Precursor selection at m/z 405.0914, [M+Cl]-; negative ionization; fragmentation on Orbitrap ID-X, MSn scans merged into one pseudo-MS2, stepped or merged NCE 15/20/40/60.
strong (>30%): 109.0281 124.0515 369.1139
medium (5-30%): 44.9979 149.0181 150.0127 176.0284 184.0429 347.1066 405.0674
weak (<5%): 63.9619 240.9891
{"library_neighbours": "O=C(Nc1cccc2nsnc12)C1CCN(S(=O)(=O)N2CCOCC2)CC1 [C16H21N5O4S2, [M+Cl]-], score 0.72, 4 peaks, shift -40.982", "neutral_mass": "370.1212", "formula": "C17H18N6O2S", "precursor_ion": "C17H18ClN6O2S-", "neutral_losses": "ClH (hydrogen chloride) to 369.1139", "name": "N-(6-methoxypyrimidin-4-yl)-1-{thieno[2,3-d]pyrimidin-4-yl}piperidine-3-carboxamide", "smiles": "COc1cc(NC(=O)C2CCCN(c3ncnc4sccc34)C2)ncn1"}
